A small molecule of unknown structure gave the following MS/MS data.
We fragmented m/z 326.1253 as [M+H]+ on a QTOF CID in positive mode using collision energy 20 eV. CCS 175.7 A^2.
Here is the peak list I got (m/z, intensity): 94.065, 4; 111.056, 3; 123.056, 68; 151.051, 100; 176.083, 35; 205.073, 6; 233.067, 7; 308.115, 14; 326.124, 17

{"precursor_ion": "C16H16N5O3+", "fragments": "308.115 C16H14N5O2+, 176.083 C9H10N3O+, 123.056 C6H7N2O+", "neutral_losses": "H2O (water) to 308.115", "formula": "C16H15N5O3", "groups": "amide, benzene ring", "smiles": "Cc1ccc(=O)n(Cc2nc(CC(=O)Nc3ccccc3)no2)n1", "name": "2-{5-[(3-methyl-6-oxo-1,6-dihydropyridazin-1-yl)methyl]-1,2,4-oxadiazol-3-yl}-N-phenylacetamide"}
